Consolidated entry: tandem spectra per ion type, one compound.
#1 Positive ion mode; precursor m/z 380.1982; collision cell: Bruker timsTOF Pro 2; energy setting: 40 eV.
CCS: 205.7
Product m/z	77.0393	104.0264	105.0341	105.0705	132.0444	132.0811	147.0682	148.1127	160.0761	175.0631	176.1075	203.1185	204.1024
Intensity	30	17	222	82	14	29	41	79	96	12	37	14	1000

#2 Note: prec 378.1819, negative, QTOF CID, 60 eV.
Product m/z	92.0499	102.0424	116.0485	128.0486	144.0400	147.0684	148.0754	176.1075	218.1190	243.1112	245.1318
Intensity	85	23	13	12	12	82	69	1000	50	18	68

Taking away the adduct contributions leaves 379.1909 from 380.1982 as [M+H]+; 379.1892 from 378.1819 as [M-H]-.
FORMULA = C22H25N3O3
FRAGMENTS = from the [M-H]- precursor, 218.1190 C13H16NO2-, 176.1075 C11H14NO-, 148.0754 C9H10NO-, 147.0684 C9H9NO-, 92.0499 C6H6N-
SMILES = CCN(CC)C(=O)c1ccc(C(=O)NC2CCN(c3ccccc3)C2=O)cc1
NAME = N1,N1-diethyl-N4-(2-oxo-1-phenylpyrrolidin-3-yl)benzene-1,4-dicarboxamide
